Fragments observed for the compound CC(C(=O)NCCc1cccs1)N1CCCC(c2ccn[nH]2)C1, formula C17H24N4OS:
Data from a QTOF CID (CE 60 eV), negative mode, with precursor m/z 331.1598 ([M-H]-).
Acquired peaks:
s, >30%: 96.0041; 97.0116; 106.0540; 121.0771; 176.1198. m, 5-30%: 81.0456; 91.0300; 93.0456; 107.0621; 119.0608; 133.0764; 148.0885; 150.1041. w, <5%: 104.0365; 104.0508; 110.0623; 120.0693; 126.0375; 150.1185.
CCS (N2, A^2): 187.4
